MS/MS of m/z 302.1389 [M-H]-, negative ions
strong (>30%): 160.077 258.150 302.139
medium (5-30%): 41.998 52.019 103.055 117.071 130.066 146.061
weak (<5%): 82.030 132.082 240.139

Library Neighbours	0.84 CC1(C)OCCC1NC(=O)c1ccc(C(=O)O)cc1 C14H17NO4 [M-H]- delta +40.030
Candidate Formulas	C11H22N5O3P (+0.5 ppm), C15H23F2NOS (-2.2 ppm), C17H21NO4 (-2.9 ppm); 11 CHNOPSFCl formulas within 5 ppm
Formula	C17H21NO4
Rdbe	8
Smiles	O=C1OC(C(=O)NCC2(O)CCCCC2)Cc2ccccc21
Instrument	Orbitrap ID-X, MSn scans merged into one pseudo-MS2
Collision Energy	NCE 20/30/40/60 merged
